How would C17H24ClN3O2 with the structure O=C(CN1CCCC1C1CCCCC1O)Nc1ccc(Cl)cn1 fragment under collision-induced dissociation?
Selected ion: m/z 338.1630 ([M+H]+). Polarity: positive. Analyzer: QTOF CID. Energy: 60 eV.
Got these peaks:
77.0395 9 C6H5+
79.0546 9 C6H7+
84.0813 75 C5H10N+
91.0549 9 C7H7+
93.0702 11 C7H9+
95.0857 7 C7H11+
110.0611 19 C6H8NO+
111.9958 29 C5H3ClN+
129.0221 28 C5H6ClN2+
141.0220 100 C6H6ClN2+
164.1449 7 C11H18N+
169.0169 42 C7H6ClN2O+
Collision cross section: 183.2
